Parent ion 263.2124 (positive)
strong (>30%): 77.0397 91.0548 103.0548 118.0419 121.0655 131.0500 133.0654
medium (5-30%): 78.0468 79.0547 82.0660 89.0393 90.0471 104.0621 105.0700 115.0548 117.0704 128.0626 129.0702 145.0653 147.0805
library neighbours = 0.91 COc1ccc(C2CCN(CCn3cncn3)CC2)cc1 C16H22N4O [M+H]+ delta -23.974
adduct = [M+H]+
formula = C16H26N2O
rdbe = 5
smiles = c1cc(C2CCN(CC(C)(C)N)CC2)ccc1OC
name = 1-[4-(4-methoxyphenyl)piperidin-1-yl]-2-methylpropan-2-amine
instrument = Bruker timsTOF Pro 2
collision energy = 60 eV
ccs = 167.6
